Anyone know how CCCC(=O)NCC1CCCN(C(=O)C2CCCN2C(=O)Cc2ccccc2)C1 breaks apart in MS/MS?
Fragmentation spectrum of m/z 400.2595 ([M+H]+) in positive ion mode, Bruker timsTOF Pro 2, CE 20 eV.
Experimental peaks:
```text
70.0656 : 3 "C4H8N+"
185.1654 : 43 "C10H21N2O+"
188.1076 : 82 "C12H14NO+"
216.1025 : 100 "C13H14NO2+"
400.2612 : 27 "C23H34N3O3+"
```
Collision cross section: 193.3
